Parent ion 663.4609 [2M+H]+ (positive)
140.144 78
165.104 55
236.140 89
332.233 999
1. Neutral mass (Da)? 331.2260
2. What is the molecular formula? C19H29N3O2
3. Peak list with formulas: 332.233 C19H30N3O2+, 236.140 C12H18N3O2+, 140.144 C9H18N+
4. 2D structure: CCNC(=O)c1cccc(NC(=O)CN(C)C2CCC(C)CC2)c1
5. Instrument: Bruker timsTOF Pro 2
6. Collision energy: 40 eV
7. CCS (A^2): 268.6
